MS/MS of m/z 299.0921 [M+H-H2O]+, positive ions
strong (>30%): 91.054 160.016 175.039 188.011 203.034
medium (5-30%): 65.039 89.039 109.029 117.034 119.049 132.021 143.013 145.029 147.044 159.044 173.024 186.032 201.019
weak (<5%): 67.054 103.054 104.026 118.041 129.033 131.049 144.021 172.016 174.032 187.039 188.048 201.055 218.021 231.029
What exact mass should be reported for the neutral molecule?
316.0947
What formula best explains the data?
C17H16O6
Fragment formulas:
203.034 C11H7O4+; 188.011 C10H4O4+; 175.039 C10H7O3+; 173.024 C10H5O3+; 159.044 C10H7O2+
Which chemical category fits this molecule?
Phenylpropanoids and polyketides > Coumarins and derivatives > Furanocoumarins
Structural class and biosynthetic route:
Shikimates and Phenylpropanoids; Coumarins
Structure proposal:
C=C(C)C(O)COc1c2ccoc2c(OC)c2oc(=O)ccc12
Record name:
Apaensin
Anyone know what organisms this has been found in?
Angelica dahurica
Which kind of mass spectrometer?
Orbitrap ID-X
CE:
60% (normalized)
